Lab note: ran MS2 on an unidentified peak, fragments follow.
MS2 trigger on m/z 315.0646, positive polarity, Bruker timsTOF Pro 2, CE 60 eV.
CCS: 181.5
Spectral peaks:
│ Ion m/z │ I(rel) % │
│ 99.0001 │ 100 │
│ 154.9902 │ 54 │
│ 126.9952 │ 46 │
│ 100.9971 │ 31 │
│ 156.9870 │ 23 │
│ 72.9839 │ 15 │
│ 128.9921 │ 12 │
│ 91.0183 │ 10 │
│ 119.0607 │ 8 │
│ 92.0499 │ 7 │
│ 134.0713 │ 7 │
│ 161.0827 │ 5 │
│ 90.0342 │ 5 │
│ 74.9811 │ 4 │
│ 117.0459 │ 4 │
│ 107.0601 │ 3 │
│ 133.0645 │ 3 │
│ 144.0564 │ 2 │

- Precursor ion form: [M+H]+
- Key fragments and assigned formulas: 154.9902 C7H4ClO2+; 126.9952 C6H4ClO+; 99.0001 C5H4Cl+
- What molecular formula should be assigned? C15H11ClN4O2
- Rings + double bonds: 12
- What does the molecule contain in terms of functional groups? amide; phenol; benzene ring; aryl chloride
- Which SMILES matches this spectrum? O=C(Nc1cccc(-c2nnc[nH]2)c1)c1ccc(O)c(Cl)c1
- Identity: 3-chloro-4-hydroxy-N-[3-(4H-1,2,4-triazol-3-yl)phenyl]benzamide
